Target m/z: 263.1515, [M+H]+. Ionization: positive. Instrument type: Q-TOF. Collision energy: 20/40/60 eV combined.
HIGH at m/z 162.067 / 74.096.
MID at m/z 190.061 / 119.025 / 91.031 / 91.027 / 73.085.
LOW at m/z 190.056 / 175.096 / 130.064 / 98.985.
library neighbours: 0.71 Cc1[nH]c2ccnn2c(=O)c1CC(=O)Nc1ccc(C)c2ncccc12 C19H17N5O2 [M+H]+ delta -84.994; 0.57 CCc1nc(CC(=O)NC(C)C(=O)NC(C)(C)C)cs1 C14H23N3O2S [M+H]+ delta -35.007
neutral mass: 262.1430
candidate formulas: C12H23ClN2O2 (-2.2 ppm), C13H18N4O2 (+4.8 ppm), C10H22N4O2S (-8.1 ppm); 11 CHNOPSFCl formulas within 10 ppm
formula: C13H18N4O2
precursor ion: C13H19N4O2+
fragments: 162.067 C8H8N3O+; 119.025 C6H3N2O+; 74.096 C4H12N+
name: 2-[(4-cyano-1H-pyrrol-2-yl)formamido]-N,N-diethylpropanamide
smiles: CCN(CC)C(=O)C(C)NC(=O)c1cc(C#N)c[nH]1
